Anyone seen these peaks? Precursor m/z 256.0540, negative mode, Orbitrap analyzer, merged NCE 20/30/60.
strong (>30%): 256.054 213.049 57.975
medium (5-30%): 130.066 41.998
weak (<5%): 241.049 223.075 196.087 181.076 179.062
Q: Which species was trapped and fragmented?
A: [M-H]-
Q: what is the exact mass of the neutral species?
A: 257.0623
Q: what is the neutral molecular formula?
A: C13H11N3OS
Q: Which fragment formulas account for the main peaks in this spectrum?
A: 130.066 C9H8N-
Q: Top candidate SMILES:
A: CC1=Nc2ccccc2C1=Cc1[nH]c(=S)[nH]c1O
Q: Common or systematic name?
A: PKG drug G1
